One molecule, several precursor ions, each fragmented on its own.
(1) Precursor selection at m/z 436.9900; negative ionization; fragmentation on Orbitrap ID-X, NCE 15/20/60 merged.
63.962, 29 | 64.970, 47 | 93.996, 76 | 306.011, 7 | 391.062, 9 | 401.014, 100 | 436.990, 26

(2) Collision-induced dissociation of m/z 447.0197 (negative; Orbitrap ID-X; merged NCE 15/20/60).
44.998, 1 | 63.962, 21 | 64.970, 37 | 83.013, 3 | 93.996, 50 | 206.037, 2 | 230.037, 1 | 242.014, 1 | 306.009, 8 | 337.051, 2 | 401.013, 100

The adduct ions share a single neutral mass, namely 402.0206 from 436.9900 as [M+Cl]-, 402.0215 from 447.0197 as [M+HCOO]-.
Formula: C16H16Cl2N2O4S
Fragments: from the [M+Cl]- precursor, 401.014 C16H15Cl2N2O4S-, 93.996 CH4NO2S-, 64.970 HO2S-, 63.962 O2S-
Smiles: CNS(=O)(=O)c1cc(C(=O)N2CCc3c(Cl)cc(Cl)cc3C2)c(C)o1
